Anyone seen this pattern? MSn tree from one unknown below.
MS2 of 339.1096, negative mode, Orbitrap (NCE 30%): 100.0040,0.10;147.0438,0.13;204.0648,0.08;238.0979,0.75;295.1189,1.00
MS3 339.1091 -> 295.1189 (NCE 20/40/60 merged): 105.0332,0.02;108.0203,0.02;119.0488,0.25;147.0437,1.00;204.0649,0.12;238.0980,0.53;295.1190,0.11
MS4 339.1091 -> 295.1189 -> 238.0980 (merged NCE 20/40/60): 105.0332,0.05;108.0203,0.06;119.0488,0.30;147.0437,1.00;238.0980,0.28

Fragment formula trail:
C17H15N4O4- -(CO2)-> C16H15N4O2- -(C2H3NO)-> C14H12N3O-
Question: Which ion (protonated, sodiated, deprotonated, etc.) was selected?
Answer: [M-H]-
Question: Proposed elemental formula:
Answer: C17H16N4O4
Question: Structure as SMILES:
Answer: O=C(O)CNC(=O)c1c(=O)cc(CCc2ccccc2)n2[nH]cnc12
Question: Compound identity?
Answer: Enarodustat
